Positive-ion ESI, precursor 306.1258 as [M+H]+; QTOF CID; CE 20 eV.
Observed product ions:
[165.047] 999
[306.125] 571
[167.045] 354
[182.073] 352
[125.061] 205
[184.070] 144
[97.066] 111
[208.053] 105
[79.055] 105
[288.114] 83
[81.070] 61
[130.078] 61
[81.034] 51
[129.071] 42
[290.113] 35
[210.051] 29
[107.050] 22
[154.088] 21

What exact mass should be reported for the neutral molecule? 305.1183. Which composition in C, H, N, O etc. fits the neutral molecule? C17H20ClNO2. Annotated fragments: 288.114 C17H19ClNO+, 208.053 C11H11ClNO+, 182.073 C10H13ClN+, 165.047 C10H10Cl+, 125.061 C7H9O2+, 97.066 C6H9O+, 81.070 C6H9+, 79.055 C6H7+. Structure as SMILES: O=C(NC(c1ccc(Cl)cc1)C1CC1)C1CC2CCC1O2. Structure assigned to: N-[(4-chlorophenyl)(cyclopropyl)methyl]-7-oxabicyclo[2.2.1]heptane-2-carboxamide.
